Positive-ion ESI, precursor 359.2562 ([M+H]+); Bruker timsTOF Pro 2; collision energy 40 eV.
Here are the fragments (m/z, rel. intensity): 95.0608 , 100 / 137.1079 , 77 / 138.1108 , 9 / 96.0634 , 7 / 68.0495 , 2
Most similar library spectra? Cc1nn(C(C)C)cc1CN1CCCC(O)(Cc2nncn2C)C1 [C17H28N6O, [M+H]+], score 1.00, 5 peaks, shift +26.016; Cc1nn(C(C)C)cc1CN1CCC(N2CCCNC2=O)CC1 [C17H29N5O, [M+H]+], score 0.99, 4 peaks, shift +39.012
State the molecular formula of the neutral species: C19H30N6O
Note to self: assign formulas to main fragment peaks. 137.1079 C8H13N2+, 95.0608 C5H7N2+
Translate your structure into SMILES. CCN1C(=O)CC(CNCc2cn(C(C)C)nc2C)C1c1nccn1C
